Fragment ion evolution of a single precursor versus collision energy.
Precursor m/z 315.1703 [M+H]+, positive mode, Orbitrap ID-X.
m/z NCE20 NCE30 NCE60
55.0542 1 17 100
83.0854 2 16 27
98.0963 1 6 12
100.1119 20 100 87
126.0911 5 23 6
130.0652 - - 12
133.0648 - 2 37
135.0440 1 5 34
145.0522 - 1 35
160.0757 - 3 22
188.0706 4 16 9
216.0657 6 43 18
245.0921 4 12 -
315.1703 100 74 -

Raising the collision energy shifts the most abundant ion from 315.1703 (C18H23N2O3+) to 55.0542 (C4H7+).
Provide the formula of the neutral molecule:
C18H22N2O3
Structural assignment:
COc1cccc(-c2cc(CC(=O)N3CCCCC3C)no2)c1
